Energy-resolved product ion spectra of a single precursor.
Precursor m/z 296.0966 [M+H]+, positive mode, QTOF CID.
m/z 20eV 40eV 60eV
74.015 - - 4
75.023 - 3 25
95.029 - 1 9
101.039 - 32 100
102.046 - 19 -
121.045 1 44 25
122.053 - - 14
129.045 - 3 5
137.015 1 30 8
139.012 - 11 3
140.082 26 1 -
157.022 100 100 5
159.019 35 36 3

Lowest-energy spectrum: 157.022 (C8H7ClF+) on top. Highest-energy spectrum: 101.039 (C8H5+) on top.
Identify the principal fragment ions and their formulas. 157.022 C8H7ClF+, 140.082 C6H10N3O+, 137.015 C8H6Cl+, 122.053 C8H7F+, 121.045 C8H6F+, 101.039 C8H5+, 75.023 C6H3+. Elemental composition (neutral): C14H15ClFN3O. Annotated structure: CC(NCc1noc(C2CC2)n1)c1ccc(F)cc1Cl. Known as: [(1S)-1-(2-chloro-4-fluorophenyl)ethyl][(5-cyclopropyl-1,2,4-oxadiazol-3-yl)methyl]amine.
